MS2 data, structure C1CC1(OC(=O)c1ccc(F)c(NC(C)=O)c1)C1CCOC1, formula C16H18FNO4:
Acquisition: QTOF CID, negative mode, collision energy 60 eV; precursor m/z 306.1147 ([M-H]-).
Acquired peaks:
- tall (over 30%): 131.037
- medium (5 to 30%): 130.029 [C8H4NO-]	92.027 [C6H4O-]	91.019 [C6H3O-]	89.027 [C6H3N-]
- short (up to 5%): 109.032	90.033 [C6H4N-]
